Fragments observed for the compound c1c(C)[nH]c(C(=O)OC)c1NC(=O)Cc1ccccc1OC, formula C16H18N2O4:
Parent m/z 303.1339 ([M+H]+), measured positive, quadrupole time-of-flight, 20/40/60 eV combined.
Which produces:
m/z	intensidad	asignación
91.055	64	C7H7+
93.071	5	C7H9+
95.061	19	C5H7N2+
121.065	60	C8H9O+
123.056	100	C6H7N2O+
155.082	20	C7H11N2O2+
271.108	13	C15H15N2O3+
285.124	2	C16H17N2O3+
Collision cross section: 172.5
